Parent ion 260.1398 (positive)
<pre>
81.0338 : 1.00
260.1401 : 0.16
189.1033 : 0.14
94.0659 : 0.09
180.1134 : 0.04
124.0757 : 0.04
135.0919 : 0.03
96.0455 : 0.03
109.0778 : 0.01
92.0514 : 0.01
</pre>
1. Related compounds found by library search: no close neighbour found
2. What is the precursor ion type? [M+H]+
3. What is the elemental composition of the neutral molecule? C14H17N3O2
4. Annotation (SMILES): CC(N)C(=O)N(Cc1cccnc1)Cc1ccco1
5. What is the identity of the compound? 2-amino-N-[(furan-2-yl)methyl]-N-[(pyridin-3-yl)methyl]propanamide
6. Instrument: Bruker timsTOF Pro 2
7. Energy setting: 20 eV
8. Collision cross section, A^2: 158.7
